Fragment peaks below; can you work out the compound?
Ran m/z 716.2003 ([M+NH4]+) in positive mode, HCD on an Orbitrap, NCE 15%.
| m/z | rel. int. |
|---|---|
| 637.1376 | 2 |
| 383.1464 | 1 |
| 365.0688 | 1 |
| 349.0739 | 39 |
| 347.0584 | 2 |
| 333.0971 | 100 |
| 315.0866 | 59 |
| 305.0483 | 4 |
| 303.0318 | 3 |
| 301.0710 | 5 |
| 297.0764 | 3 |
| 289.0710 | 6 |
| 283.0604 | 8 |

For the [M+NH4]+ case the neutral comes to 716.2003 - 18.0338 = 698.1665 Da.
760 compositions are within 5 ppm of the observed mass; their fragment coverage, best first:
C26H29F3N10O6S2 0.0 ppm, 100%
C36H31N2O11P -0.1 ppm, 100%
C34H34O14S -0.6 ppm, 100%
Parsimony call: C34H34O14S (-0.6 ppm, RDBE 18) beats C36H31N2O11P, which covers the fragments equally but needs more heteroatom kinds.
Here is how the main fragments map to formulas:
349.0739 C17H17O6S+, loss of C17H21NO8
333.0971 C17H17O7+, loss of C17H21NO7S
315.0866 C17H15O6+, loss of C17H23NO8S
289.0710 C15H13O6+, loss of C19H25NO8S
283.0604 C16H11O5+, loss of C18H27NO9S
Class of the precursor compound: Organoheterocyclic compounds > Naphthopyrans > Naphthopyranones
Hit: (-)-BE-52440A, C34H34O14S, COC(=O)CC1CC2(SC34CC(CC(=O)OC)OC(C)C3(O)C(=O)c3c(O)cccc3C4=O)C(=O)c3cccc(O)c3C(=O)C2(O)C(C)O1
